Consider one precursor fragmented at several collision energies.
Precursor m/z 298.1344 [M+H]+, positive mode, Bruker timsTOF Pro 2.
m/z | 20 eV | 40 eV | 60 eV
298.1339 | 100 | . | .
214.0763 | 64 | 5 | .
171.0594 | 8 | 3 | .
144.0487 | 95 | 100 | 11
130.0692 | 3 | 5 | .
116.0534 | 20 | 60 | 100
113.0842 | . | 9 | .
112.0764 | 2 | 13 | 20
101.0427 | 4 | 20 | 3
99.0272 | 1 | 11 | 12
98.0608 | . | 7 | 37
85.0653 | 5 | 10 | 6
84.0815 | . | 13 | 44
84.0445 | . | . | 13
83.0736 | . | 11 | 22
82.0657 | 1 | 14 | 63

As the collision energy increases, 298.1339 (C12H20N5O2S+) gives way to 116.0534 (C5H10NS+) as the dominant ion.
Formula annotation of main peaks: 214.0763 C7H12N5OS+; 144.0487 C6H10NOS+; 116.0534 C5H10NS+; 112.0764 C6H10NO+; 101.0427 C5H9S+; 99.0272 C5H7S+; 98.0608 C5H8NO+; 85.0653 C5H9O+. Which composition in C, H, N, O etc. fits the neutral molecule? C12H19N5O2S. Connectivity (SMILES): C1CCC(Sc2nnnn2C2CCOCC2)C(=O)NC1.
